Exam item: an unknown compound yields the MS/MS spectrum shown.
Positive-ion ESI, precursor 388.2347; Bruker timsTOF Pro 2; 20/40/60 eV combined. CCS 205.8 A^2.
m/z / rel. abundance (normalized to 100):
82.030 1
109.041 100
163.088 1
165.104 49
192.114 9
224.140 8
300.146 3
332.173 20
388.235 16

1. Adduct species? [M+H]+
2. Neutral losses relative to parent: C4H8 (butene) to 332.173
3. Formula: C20H29N5O3
4. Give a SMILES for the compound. COC1(c2nc(C3CC3)no2)CCN(C(=O)c2cn(C(C)(C)C)nc2C)CC1
